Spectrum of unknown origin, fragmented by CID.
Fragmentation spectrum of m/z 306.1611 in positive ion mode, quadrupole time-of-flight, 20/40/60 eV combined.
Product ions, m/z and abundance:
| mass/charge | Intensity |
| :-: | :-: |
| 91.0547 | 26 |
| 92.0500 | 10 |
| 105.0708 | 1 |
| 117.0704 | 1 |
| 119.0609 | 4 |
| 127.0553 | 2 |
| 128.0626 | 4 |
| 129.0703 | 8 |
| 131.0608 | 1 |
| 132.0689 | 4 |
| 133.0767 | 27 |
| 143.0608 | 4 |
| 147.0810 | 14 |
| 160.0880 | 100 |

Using [M+H]+, the arithmetic 306.1611 - 1.0073 gives 305.1538 Da for M.
Of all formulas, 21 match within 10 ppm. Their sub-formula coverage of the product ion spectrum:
C16H20FN3O2 -0.4 ppm, 99%
C19H19N3O +3.3 ppm, 99%
C16H23N3OS -7.7 ppm, 99%
C12H16FN9 +8.4 ppm, 92%
Tied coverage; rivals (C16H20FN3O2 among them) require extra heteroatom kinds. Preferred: C19H19N3O, +3.3 ppm, RDBE 12.
The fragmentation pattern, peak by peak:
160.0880 C9H10N3+, loss of C10H10O
147.0810 C10H11O+, loss of C9H9N3
129.0703 C10H9+, loss of C9H11N3O
92.0500 C6H6N+, loss of C13H14N2O
91.0547 C7H7+, loss of C12H13N3O; benzyl/tropylium
Name: 4-phenyl-N-[2-(1H-pyrazol-1-yl)phenyl]butanamide; Formula: C19H19N3O; SMILES: O=C(CCCc1ccccc1)Nc1ccccc1-n1cccn1
